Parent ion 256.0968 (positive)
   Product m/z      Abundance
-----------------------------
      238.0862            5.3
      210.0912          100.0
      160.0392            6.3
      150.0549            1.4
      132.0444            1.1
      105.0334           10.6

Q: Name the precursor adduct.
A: [M+H]+
Q: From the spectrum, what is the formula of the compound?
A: C15H13NO3
Q: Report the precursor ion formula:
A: C15H14NO3+
Q: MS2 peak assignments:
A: 238.0862 C15H12NO2+; 210.0912 C14H12NO+; 160.0392 C9H6NO2+; 105.0334 C7H5O+
Q: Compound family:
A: Benzophenones
Q: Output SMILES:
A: Nc1c(CC(=O)O)cccc1C(=O)c1ccccc1
Q: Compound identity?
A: Amfenac
Q: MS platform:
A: Orbitrap ID-X
Q: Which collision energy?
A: NCE 30
